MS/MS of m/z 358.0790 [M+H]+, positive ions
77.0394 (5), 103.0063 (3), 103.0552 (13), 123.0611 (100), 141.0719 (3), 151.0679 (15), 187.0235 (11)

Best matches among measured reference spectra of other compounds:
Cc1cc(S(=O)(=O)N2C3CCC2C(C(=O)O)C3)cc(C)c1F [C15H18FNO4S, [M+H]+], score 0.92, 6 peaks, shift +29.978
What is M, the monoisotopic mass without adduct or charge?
357.0714
Which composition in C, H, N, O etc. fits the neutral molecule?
C15H17ClFN3O2S
Assign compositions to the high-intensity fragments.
187.0235 C8H8FO2S+; 123.0611 C8H8F+
Report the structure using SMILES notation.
Cc1cc(S(=O)(=O)N2CCC(n3cc(Cl)cn3)C2)cc(C)c1F
Which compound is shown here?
4-chloro-1-[1-(4-fluoro-3,5-dimethylbenzenesulfonyl)pyrrolidin-3-yl]-1H-pyrazole
MS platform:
Bruker timsTOF Pro 2
Energy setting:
40 eV
Collision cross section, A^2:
181.4
